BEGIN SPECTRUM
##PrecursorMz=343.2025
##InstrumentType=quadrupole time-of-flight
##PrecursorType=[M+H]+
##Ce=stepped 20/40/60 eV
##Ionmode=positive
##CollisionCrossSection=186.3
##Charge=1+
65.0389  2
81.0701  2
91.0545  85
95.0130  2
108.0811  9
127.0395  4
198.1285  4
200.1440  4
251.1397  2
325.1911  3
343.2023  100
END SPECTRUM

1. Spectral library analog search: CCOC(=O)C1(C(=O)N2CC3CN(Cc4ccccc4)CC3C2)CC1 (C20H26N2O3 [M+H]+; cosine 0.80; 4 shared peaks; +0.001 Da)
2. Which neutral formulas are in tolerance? C14H32Cl2N4O (-0.3 ppm), C20H26N2O3 (+2.6 ppm), C17H30N2O3S (-7.3 ppm), C13H31FN4OS2 (+8.5 ppm), C25H26O (-9.2 ppm); 39 CHNOPSFCl formulas within 10 ppm
3. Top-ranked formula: C20H26N2O3
4. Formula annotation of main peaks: 325.1911 C20H25N2O2+; 200.1440 C14H18N+; 198.1285 C14H16N+; 127.0395 C6H7O3+; 108.0811 C7H10N+; 91.0545 C7H7+
5. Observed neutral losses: H2O (water) to 325.1911
6. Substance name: methyl 1-({2-benzyl-octahydrocyclopenta[c]pyrrol-4-yl}carbamoyl)cyclopropane-1-carboxylate
7. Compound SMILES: COC(=O)C1(C(=O)NC2CCC3CN(Cc4ccccc4)CC32)CC1
